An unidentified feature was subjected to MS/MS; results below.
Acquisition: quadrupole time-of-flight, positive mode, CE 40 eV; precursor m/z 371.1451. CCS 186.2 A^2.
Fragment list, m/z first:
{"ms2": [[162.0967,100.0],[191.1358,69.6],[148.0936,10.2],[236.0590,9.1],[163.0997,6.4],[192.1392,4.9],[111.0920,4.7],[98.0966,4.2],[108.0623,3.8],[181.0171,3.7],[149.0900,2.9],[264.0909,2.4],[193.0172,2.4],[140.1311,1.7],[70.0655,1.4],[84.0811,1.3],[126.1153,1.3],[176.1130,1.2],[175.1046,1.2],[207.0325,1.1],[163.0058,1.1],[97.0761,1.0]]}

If [M+H]+ is correct, the neutral compound is 371.1451 - 1.0073 = 370.1378 Da.
102 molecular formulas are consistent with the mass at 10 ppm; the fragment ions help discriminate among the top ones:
C12H18F4N6O3 +0.5 ppm, 94%
C14H24F2N2O5S +1.1 ppm, 98%
C17H21ClF2N4O +1.7 ppm, 98%
C16H21F2N4O2P +2.2 ppm, 96%
Peak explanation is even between C17H21ClF2N4O and C14H24F2N2O5S. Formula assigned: C17H21ClF2N4O (+1.7 ppm, RDBE 8).
With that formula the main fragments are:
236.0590 C11H11ClN3O+, loss of C6H11F2N
191.1358 C9H17F2N2+, loss of C8H5ClN2O
162.0967 C7H12F2N2+, loss of C10H10ClN2O
148.0936 C7H12F2N+, loss of C10H10ClN3O
111.0920 C6H11N2+, loss of C11H11ClF2N2O
Output: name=6-chloro-2-{[4-(2,2-difluoroethyl)-3-ethylpiperazin-1-yl]methyl}-3,4-dihydroquinazolin-4-one; formula=C17H21ClF2N4O; smiles=CCC1CN(Cc2nc3ccc(Cl)cc3c(=O)[nH]2)CCN1CC(F)F
